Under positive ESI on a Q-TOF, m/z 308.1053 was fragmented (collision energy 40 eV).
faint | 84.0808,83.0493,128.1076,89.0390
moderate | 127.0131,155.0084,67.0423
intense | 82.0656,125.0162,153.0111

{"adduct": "[M+H-H2O]+", "formula": "C16H20ClNO4", "smiles": "CCOC1CC(O)(CNC(=O)C2COc3ccc(Cl)cc32)C1"}
